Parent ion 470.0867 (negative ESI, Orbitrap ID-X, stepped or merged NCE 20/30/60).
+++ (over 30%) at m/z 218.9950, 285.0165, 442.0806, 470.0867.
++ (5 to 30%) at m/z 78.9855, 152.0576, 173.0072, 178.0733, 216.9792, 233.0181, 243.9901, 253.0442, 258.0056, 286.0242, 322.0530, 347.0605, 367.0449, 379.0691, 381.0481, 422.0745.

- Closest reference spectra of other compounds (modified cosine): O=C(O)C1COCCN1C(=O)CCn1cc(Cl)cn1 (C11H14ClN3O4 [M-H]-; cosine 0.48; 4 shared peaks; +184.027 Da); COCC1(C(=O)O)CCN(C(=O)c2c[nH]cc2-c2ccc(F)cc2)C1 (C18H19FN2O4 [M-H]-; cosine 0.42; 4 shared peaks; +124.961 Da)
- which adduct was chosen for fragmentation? [M-H]-
- Neutral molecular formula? C17H19F2N7O3S2
- Main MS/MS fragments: 152.0576 C5H6N5O-; 78.9855 CH3O2S-
- Name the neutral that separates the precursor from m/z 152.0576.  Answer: C12H12F2N2O2S2
- Compute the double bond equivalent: 11
- Identity: NVP-QAV-572
- SMILES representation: Cc1nc(NC(=O)NCCc2nnn(CCF)n2)sc1-c1ccc(S(C)(=O)=O)c(F)c1
